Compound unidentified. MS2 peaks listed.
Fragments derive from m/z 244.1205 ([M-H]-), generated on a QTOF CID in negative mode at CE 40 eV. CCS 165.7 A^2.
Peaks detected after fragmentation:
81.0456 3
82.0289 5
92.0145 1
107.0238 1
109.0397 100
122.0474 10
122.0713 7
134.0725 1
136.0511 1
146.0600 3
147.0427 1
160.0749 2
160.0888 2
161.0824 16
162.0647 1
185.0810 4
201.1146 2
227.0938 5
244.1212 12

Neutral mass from [M-H]-: 244.1205 + 1.0073 = 245.1278 Da.
Mass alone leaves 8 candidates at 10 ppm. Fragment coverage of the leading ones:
C12H15N5O +0.5 ppm, 97%
C9H16FN5O2 -4.2 ppm, 84%
C11H19NO5 +5.9 ppm, 88%
C10H20N3O2P -6.3 ppm, 83%
Note: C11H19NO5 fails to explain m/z 122.0713, but C12H15N5O accounts for it as C6H8N3-.
Most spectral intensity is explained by C12H15N5O; it sits at +0.5 ppm with RDBE 8.
Assign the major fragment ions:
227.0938 C12H11N4O-, loss of ammonia (H3N)
122.0713 C6H8N3-, loss of C6H6N2O
109.0397 C5H5N2O-, loss of C7H9N3
Rough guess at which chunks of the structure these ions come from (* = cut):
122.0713 *Nc1cc(C)nc(C)n1
109.0397 *c1nc(C)cc(=O)[nH]1
This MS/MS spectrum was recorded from Cc1cc(NCc2nc(C)cc(=O)[nH]2)nc(C)n1, which has the formula C12H15N5O.
